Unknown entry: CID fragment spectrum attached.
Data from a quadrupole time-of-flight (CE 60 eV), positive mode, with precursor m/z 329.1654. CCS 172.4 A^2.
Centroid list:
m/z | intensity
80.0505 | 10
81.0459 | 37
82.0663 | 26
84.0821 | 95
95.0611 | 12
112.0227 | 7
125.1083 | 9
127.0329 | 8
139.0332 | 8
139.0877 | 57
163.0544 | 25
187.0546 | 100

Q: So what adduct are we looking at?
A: [M+H]+
Q: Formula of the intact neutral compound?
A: C14H24N4O3S
Q: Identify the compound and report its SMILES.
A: CC(=O)NC1CCCN(S(=O)(=O)c2cn[nH]c2C(C)(C)C)C1
Q: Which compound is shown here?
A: N-{1-[(5-tert-butyl-1H-pyrazol-4-yl)sulfonyl]piperidin-3-yl}acetamide
